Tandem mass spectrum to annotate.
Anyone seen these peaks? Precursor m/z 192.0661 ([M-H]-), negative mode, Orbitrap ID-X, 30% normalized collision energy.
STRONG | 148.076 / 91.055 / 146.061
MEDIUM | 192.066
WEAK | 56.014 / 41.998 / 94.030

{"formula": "C10H11NO3", "smiles": "Cc1cccc(C(=O)NCC(=O)O)c1", "name": "3-Methylhippuric acid"}
